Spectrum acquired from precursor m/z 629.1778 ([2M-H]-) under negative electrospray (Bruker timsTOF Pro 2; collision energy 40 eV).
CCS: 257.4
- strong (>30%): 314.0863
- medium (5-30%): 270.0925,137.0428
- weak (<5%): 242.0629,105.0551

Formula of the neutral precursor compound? C17H17NO3S
Calculated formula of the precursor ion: C34H33N2O6S2-
Annotate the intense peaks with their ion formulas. 314.0863 C17H16NO3S-, 137.0428 C8H9S-
Sum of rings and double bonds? 10
Notes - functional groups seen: carboxylic acid; amide; benzene ring; thiophene
Candidate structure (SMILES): Cc1ccsc1C1CC1C(=O)NCc1cccc(C(=O)O)c1
Assigned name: 3-({[2-(3-methylthiophen-2-yl)cyclopropyl]formamido}methyl)benzoic acid
